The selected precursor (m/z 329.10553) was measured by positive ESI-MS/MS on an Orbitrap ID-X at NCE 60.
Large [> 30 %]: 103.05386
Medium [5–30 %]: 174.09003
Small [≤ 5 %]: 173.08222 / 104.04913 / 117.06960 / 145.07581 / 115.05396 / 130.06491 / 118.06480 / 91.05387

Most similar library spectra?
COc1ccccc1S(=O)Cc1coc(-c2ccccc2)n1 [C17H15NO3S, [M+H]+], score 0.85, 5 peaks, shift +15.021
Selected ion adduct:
[M+H]+
Formulas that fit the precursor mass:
C18H17ClN2O2 (+1.2 ppm), C10H18ClF5N2O2 (+1.7 ppm), C15H18ClFN2O3 (-2.3 ppm), C16H16N4O2S (-3.5 ppm), C14H15F3N4S (+4.0 ppm); 34 CHNOPSFCl formulas within 5 ppm
What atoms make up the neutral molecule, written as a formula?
C16H16N4O2S
Assign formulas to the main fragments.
174.09003 C9H10N4+, 173.08222 C9H9N4+
Structure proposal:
Cc1ccc(S(=O)(=O)Nn2nnc(-c3ccccc3)c2C)cc1
